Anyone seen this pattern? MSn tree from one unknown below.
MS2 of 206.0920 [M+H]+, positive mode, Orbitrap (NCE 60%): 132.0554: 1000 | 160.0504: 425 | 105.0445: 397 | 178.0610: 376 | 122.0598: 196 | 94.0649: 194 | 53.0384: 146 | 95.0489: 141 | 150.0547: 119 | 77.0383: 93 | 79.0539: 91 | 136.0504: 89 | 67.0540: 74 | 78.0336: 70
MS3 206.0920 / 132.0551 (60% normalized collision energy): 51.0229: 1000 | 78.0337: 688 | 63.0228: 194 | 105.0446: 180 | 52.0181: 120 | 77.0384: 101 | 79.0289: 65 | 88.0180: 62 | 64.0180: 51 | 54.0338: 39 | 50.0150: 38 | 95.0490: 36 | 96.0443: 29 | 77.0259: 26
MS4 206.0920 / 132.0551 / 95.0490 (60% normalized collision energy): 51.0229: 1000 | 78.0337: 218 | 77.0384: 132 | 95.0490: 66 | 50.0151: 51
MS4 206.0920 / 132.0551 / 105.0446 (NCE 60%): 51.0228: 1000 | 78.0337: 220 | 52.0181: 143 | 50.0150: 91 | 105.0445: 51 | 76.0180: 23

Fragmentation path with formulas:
C10H12N3O2+, minus C3H6O2 gives C7H6N3+, minus CHN gives C6H5N2+
1. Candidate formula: C10H11N3O2
2. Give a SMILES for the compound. CCn1ncc2cc(C(=O)O)c(C)nc21
